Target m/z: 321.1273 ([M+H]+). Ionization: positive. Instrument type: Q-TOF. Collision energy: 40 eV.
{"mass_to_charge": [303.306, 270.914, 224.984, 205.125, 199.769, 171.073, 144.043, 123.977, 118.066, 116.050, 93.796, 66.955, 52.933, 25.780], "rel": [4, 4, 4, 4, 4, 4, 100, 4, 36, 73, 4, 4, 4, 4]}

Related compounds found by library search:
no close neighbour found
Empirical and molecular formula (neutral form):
C16H20N2O3S
Interpreted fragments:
144.043 C9H6NO+, 118.066 C8H8N+, 116.050 C8H6N+
Substance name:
N-[2-(1,1-dioxo-1lambda6-thian-4-yl)ethyl]-1H-indole-2-carboxamide
Annotated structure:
O=C(NCCC1CCS(=O)(=O)CC1)c1cc2ccccc2[nH]1
